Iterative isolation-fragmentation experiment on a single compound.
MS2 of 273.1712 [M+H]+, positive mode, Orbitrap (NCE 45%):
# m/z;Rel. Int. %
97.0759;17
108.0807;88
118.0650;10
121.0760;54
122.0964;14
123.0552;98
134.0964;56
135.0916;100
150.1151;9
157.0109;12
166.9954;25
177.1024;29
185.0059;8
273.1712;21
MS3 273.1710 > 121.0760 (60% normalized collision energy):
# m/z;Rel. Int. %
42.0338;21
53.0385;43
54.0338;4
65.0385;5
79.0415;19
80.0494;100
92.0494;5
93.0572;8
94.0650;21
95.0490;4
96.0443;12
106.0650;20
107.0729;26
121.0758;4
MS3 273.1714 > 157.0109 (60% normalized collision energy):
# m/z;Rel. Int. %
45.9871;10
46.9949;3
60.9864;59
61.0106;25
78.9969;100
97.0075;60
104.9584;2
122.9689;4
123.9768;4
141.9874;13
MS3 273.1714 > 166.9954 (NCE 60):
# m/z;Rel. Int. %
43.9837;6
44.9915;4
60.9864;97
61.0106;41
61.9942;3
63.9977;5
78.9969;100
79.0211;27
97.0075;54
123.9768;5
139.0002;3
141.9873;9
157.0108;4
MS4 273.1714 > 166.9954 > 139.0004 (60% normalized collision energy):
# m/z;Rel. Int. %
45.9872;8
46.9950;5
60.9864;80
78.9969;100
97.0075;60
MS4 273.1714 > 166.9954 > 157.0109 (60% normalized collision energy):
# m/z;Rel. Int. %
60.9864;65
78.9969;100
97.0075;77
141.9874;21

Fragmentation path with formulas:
C15H21N4O+ -(C8H12N2O)-> C7H9N2+
1. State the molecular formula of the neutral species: C15H20N4O
2. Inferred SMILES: C(C)(NC(=O)c1cc(C)nn1C)c1ccncc1CC
3. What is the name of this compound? N-[1-(3-ethylpyridin-4-yl)ethyl]-1,3-dimethyl-1H-pyrazole-5-carboxamide
